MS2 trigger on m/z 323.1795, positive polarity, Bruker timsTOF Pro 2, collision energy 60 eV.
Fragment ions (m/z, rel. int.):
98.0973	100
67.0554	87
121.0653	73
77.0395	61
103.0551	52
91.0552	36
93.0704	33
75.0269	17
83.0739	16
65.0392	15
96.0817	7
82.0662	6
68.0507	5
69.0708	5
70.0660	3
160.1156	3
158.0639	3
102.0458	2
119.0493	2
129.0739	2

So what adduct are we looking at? [M+H]+. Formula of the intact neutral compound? C17H26N2O2S. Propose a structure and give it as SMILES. CCSC1CCC(N(C)C(=O)NCCc2ccc(O)cc2)C1. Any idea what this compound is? 3-[3-(ethylsulfanyl)cyclopentyl]-1-[2-(4-hydroxyphenyl)ethyl]-3-methylurea.
